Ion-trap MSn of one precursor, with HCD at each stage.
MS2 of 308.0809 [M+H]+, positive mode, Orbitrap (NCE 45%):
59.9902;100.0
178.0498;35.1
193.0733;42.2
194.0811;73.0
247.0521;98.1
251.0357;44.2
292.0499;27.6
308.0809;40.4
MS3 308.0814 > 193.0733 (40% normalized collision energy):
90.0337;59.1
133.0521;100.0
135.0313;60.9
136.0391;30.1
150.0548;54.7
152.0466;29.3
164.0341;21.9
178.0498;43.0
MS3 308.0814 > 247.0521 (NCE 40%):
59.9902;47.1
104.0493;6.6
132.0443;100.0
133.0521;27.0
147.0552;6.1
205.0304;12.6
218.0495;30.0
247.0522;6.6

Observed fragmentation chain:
C12H14N5O3S+ -(C2H5O2)-> C10H9N5OS+
{"formula": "C12H13N5O3S", "smiles": "COc1cc(-c2nnc3sc(N)nn23)cc(OC)c1OC"}
